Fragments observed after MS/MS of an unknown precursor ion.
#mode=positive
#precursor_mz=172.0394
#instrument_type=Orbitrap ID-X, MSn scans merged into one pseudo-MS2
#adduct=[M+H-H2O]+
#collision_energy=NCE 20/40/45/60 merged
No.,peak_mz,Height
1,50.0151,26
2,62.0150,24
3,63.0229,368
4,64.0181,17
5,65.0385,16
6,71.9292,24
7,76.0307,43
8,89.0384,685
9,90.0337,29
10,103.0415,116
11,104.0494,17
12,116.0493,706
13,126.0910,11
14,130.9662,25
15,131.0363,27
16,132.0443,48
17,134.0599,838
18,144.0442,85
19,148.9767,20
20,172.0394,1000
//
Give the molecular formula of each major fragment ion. 144.0442 C9H6NO+; 116.0493 C8H6N+
m/z 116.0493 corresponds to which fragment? C8H6N+
Chemical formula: C10H7NO3
Annotated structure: O=C(O)c1ccc2cccnc2c1O
